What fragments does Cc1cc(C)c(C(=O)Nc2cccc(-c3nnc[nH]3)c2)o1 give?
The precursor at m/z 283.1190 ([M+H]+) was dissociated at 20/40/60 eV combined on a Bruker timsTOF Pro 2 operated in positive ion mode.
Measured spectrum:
<x>67.0546 77.0389 90.0344 97.0650 117.0452 123.0444 144.0556 159.0661 187.0620 283.1196</x>
<I>0.04 0.02 0.02 0.14 0.02 1.00 0.05 0.03 0.12 0.81</I>
CCS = 174.8
